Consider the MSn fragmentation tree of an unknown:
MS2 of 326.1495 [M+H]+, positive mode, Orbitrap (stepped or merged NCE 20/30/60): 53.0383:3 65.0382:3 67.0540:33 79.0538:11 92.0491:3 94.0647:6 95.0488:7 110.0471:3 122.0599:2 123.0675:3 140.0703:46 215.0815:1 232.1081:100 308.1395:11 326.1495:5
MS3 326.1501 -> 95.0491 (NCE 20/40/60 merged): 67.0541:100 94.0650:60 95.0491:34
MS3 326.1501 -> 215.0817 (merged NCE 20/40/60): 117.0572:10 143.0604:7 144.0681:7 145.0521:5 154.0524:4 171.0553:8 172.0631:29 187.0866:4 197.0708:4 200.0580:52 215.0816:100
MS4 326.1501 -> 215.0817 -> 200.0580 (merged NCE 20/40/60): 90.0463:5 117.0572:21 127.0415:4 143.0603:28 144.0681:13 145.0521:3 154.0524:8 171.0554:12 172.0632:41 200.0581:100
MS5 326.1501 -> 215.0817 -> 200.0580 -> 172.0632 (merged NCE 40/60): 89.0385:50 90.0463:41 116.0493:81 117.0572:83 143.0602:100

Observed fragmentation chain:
C18H20N3O3+ -(C12H13N3O2)-> C6H7O+
C18H20N3O3+ -(C6H9NO)-> C12H11N2O2+ -(CH3)-> C11H8N2O2+ -(CO)-> C10H8N2O+
FORMULA: C18H19N3O3
SMILES: COc1cccc(Cn2cccc(NC(=O)C3CC=CC3)c2=O)n1
